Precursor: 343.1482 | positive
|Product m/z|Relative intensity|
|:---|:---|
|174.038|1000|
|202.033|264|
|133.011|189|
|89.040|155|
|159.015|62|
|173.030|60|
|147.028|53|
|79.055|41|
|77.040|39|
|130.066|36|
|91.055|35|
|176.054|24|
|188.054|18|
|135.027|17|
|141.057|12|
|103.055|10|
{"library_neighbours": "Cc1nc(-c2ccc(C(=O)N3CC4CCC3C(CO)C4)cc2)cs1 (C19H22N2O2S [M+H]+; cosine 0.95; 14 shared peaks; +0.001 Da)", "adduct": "[M+H]+", "neutral_mass": "342.1402", "formula": "C19H22N2O2S", "smiles": "c1cc(C(=O)N2CCC(O)CC23CCC3)ccc1-c1csc(C)n1", "name": "5-[4-(2-methyl-1,3-thiazol-4-yl)benzoyl]-5-azaspiro[3.5]nonan-8-ol", "instrument": "Bruker timsTOF Pro 2", "collision_energy": "60 eV", "ccs": "186.8"}
